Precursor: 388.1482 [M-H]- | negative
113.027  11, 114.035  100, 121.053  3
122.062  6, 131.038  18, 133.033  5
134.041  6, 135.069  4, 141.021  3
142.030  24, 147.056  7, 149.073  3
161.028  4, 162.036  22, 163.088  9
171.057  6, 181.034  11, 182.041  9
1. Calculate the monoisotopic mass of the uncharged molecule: 389.1551
2. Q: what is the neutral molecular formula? C20H21F2N3O3
3. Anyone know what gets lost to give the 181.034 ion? C11H15N2O2
4. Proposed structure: COc1c(C)cnc(CN(C)C(=O)c2cc3c(OC(F)F)cccc3[nH]2)c1C
5. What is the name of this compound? 4-(difluoromethoxy)-N-[(4-methoxy-3,5-dimethylpyridin-2-yl)methyl]-N-methyl-1H-indole-2-carboxamide
6. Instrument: Bruker timsTOF Pro 2
7. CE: 60 eV
8. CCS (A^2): 191.6
